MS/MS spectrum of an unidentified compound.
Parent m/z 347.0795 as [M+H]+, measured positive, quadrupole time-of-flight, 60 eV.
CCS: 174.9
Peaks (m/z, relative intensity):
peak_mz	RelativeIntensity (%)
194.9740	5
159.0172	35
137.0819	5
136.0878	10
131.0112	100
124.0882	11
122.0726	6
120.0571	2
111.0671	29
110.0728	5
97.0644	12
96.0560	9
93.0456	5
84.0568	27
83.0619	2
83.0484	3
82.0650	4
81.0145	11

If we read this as [M+H]+, the neutral should be 347.0795 - 1.0073 = 346.0722 Da.
At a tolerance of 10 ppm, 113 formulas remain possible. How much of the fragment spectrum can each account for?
C16H15FN4S2 0.0 ppm, 100%
C10H14F4N4O3S -0.1 ppm, 100%
C12H12F2N4O6 -0.8 ppm, 100%
C10H12ClF5N6 -2.9 ppm, 100%
C13H13F3N4O2S +3.2 ppm, 100%
C16H15FN4S2 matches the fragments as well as C13H13F3N4O2S; still, the formula is C13H13F3N4O2S (+3.2 ppm, RDBE 8).
Diagnostic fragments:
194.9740 C6H2F3O2S+, loss of C7H12N4
137.0819 C6H9N4+, loss of C7H5F3O2S
131.0112 C6H2F3+, loss of C7H12N4O2S
96.0560 C4H6N3+, loss of C9H8F3NO2S
84.0568 C3H6N3+, loss of C10H8F3NO2S
Each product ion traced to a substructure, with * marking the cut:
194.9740 *S(=O)(=O)c1cc(F)c(F)c(F)c1
137.0819 *NCc1nnc(*)n1C1CC1
131.0112 *c1cc(F)c(F)c(F)c1
96.0560 *Cc1nnc(C)n1*
Formula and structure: C13H13F3N4O2S; O=S(=O)(NCc1nnc(C)n1C1CC1)c1cc(F)c(F)c(F)c1
